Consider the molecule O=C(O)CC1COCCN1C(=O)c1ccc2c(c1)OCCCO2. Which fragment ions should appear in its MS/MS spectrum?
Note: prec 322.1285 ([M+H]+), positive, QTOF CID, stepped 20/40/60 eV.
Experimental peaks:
intense [over 30%]	177.055 [C10H9O3+]
moderate [5 to 30%]	121.029 [C7H5O2+] 149.024 [C8H5O3+]
faint [up to 5%]	93.070 [C7H9+] 107.013 [C6H3O2+] 137.024 [C7H5O3+] 322.129 [C16H20NO6+]
